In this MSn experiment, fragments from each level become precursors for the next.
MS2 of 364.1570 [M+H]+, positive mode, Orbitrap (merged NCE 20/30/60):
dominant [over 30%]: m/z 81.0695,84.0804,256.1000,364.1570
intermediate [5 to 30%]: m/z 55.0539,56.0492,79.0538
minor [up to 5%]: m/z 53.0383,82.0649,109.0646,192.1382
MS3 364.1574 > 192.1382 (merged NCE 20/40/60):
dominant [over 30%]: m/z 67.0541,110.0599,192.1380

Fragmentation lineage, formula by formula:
C19H26NO4S+ -(C7H8O3S)-> C12H18NO+
- Neutral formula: C19H25NO4S
- Write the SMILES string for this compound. COc1ccc(S(=O)(=O)C2CCN(C(=O)C3CC=CCC3)CC2)cc1
